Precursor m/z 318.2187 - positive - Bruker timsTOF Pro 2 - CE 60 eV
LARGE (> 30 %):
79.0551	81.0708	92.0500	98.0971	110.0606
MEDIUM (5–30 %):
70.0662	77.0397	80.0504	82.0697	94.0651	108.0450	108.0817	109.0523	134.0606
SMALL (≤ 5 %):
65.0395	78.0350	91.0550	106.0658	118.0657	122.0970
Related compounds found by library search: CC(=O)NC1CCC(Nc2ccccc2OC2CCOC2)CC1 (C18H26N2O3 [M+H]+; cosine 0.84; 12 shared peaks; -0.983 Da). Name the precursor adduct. [M+H]+. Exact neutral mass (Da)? 317.2103. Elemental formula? C18H27N3O2. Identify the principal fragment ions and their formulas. 134.0606 C8H8NO+; 110.0606 C6H8NO+; 98.0971 C6H12N+; 92.0500 C6H6N+; 81.0708 C6H9+; 80.0504 C5H6N+; 79.0551 C6H7+; 70.0662 C4H8N+. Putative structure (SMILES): CC(=O)NC1CCC(NC2CCCOC2c2ccncc2)CC1.
